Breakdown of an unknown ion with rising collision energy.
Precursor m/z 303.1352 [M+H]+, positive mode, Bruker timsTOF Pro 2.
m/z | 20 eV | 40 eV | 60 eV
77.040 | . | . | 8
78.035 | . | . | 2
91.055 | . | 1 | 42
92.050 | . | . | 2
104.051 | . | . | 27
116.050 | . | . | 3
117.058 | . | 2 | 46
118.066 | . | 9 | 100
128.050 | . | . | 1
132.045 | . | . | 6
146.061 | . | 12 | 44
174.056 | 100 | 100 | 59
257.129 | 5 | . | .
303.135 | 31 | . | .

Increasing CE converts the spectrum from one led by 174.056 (C10H8NO2+) to one led by 118.066 (C8H8N+).
formula: C16H18N2O4
smiles: CC1(C(=O)O)CCN(C(=O)c2ccc3c(c2)CCC(=O)N3)C1
